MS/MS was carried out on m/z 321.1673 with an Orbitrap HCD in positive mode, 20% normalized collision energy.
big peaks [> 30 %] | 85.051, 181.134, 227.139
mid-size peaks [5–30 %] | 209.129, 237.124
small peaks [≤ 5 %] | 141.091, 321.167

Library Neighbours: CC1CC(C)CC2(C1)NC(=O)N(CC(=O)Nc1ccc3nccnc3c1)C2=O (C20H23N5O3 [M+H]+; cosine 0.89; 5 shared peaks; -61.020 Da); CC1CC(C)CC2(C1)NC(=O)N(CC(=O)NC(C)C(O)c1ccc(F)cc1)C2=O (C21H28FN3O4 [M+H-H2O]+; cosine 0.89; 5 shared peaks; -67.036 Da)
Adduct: [M+H]+
Candidate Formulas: C14H20N6O3 (+1.0 ppm), C13H24F4O4 (-3.3 ppm), C12H25N4O4P (-4.1 ppm); 16 CHNOPSFCl formulas within 5 ppm
Formula: C14H20N6O3
Fragments: 237.124 C12H17N2O3+, 209.129 C11H17N2O2+, 181.134 C10H17N2O+, 85.051 C2H5N4+
Smiles: CCC1CCC2(CC1)NC(=O)N(CC(=O)Nc1ncn[nH]1)C2=O
